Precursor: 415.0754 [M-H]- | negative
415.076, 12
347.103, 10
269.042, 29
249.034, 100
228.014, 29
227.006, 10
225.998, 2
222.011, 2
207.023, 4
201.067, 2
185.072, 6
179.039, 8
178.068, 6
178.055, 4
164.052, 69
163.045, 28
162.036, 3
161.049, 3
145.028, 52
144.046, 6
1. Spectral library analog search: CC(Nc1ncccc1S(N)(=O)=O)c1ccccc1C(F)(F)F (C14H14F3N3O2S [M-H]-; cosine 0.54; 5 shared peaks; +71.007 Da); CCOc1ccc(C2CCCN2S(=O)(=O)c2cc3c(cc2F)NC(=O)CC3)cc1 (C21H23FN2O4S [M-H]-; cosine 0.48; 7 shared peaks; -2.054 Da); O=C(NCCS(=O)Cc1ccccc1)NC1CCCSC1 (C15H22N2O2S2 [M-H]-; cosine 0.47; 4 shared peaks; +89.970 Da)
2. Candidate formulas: C10H23F2N2O9PS (-0.8 ppm), C19H20F3O3PS (+0.9 ppm), C18H16F4N2O3S (+2.2 ppm), C13H14ClF5N6O2 (+9.6 ppm), C13H23Cl2FN6S2 (+9.6 ppm); 271 CHNOPSFCl formulas within 10 ppm
3. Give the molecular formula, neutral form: C18H16F4N2O3S
4. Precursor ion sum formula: C18H15F4N2O3S-
5. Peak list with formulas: 249.034 C11H9N2O3S-; 228.014 C9H7FNO3S-; 207.023 C9H7N2O2S-
6. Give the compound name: 7-fluoro-2-oxo-N-{1-[2-(trifluoromethyl)phenyl]ethyl}-1,2,3,4-tetrahydroquinoline-6-sulfonamide
7. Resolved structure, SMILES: CC(NS(=O)(=O)c1cc2c(cc1F)NC(=O)CC2)c1ccccc1C(F)(F)F
8. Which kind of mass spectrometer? Bruker timsTOF Pro 2
9. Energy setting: 40 eV
10. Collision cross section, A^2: 182.3
